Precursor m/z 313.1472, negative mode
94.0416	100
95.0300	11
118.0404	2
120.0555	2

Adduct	[M-H]-
Neutral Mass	314.1543
Formula	C17H19FN4O
Smiles	O=C(NCc1cccc(F)c1)C1CCN(c2cnccn2)CC1
Instrument	Bruker timsTOF Pro 2
Collision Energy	60 eV
Ccs	179.5
